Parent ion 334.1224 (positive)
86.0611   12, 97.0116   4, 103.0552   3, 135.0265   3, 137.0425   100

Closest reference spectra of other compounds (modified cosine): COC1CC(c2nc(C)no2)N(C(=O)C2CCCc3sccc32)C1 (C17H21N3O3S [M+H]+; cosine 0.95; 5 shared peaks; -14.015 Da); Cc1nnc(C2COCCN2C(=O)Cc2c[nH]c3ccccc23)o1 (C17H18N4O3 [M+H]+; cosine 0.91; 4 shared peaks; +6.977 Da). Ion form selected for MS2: [M+H]+. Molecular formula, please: C16H19N3O3S. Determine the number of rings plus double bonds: 9. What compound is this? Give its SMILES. Cc1noc(C2CC(O)CN2C(=O)C2CCCc3sccc32)n1. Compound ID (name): (3S,5R)-5-(3-methyl-1,2,4-oxadiazol-5-yl)-1-(4,5,6,7-tetrahydro-1-benzothiophene-4-carbonyl)pyrrolidin-3-ol. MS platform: Bruker timsTOF Pro 2. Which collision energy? 40 eV. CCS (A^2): 175.1.
